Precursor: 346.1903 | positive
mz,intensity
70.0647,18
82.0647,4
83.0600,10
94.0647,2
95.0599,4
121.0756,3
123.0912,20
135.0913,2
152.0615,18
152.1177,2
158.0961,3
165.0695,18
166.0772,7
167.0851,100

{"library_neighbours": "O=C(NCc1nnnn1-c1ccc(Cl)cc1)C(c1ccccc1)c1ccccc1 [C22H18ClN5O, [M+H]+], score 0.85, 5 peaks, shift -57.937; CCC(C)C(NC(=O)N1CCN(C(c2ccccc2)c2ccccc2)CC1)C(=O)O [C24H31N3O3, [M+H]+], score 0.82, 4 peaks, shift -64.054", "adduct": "[M+H]+", "candidate_formulas": "C12H21F2N9O (-2.0 ppm), C22H23N3O (-3.2 ppm), C16H28ClN3O3 (+3.2 ppm), C14H30ClF2N3S (+3.8 ppm), C16H28ClF4N (-4.7 ppm); 17 CHNOPSFCl formulas within 5 ppm", "formula": "C22H23N3O", "smiles": "Cc1nccn1CC1CN(C(=O)C(c2ccccc2)c2ccccc2)C1", "instrument": "Orbitrap ID-X", "collision_energy": "NCE 60%"}
